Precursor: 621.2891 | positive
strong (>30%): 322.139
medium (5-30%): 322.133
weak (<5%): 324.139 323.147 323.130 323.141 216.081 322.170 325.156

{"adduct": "[2M+Na]+", "formula": "C14H17N7O", "instrument": "Bruker timsTOF Pro 2", "collision_energy": "40 eV", "ccs": "265.2"}
